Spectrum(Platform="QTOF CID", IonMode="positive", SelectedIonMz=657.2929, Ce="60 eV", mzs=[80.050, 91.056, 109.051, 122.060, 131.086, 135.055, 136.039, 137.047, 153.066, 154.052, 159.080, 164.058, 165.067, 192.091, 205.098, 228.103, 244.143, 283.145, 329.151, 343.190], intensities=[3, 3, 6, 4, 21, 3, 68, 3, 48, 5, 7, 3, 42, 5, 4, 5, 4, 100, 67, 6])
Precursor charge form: [2M+H]+
What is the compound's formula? C18H20N2O4
Ring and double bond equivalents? 10
SMILES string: CCC(CNC(=O)c1ccn(C)c(=O)c1)(C(=O)O)c1ccccc1
